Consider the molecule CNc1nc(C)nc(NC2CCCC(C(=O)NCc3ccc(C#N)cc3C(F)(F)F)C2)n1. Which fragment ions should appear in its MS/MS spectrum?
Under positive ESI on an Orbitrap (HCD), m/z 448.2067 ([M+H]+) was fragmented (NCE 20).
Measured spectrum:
LARGE [over 30%] | 207.092 208.095 248.151 448.207
MEDIUM [5 to 30%] | 195.113 235.098 236.101
